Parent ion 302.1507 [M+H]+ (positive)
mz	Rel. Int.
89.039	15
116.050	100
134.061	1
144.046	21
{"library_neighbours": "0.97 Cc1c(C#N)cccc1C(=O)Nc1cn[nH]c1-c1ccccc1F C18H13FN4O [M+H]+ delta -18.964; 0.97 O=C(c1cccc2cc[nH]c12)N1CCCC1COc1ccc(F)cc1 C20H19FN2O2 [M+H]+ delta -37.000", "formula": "C16H19N3O3", "smiles": "O=C(NCCC(=O)N1CCOCC1)c1cccc2[nH]ccc12", "instrument": "Bruker timsTOF Pro 2", "collision_energy": "60 eV", "ccs": "173.3"}
